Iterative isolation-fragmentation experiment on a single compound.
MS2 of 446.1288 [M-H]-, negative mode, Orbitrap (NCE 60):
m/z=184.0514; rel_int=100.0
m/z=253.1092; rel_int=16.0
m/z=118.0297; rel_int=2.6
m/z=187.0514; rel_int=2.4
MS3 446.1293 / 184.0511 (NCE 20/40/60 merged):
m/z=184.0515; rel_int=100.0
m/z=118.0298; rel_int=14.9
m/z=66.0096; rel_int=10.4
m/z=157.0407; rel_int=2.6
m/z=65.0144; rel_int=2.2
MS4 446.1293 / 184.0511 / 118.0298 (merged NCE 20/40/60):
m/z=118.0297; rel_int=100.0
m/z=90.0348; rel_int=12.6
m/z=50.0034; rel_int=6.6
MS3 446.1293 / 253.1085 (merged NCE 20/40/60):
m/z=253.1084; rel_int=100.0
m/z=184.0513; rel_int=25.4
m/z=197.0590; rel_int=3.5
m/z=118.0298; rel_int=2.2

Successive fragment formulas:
C23H20N5O3S-, minus C9H7NO2S gives C14H13N4O-
Formula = C23H21N5O3S
Smiles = S=C(NCc1ccc2c(c1)OCO2)N1CCN(c2ncnc3c2oc2ccccc23)CC1
Name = Amuvatinib
